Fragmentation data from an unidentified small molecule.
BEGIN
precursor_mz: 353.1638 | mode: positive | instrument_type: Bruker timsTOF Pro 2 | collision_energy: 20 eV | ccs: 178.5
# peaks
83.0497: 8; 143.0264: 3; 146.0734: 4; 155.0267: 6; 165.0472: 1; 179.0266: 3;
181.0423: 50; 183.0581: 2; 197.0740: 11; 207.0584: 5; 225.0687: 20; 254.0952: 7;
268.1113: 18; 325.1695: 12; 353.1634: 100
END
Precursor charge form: [M+H]+
Which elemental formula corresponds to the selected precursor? C18H26ClN2O3+
Label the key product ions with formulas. 325.1695 C17H26ClN2O2+; 268.1113 C14H19ClNO2+; 225.0687 C12H14ClO2+; 197.0740 C11H14ClO+; 181.0423 C10H10ClO+
Formula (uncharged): C18H25ClN2O3
rdbe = 7
Please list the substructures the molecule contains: lactam, tertiary amine, benzene ring, aryl chloride
Best-matching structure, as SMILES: CN1CCCN(Cc2cc(Cl)ccc2OCC2CCCO2)CC1=O
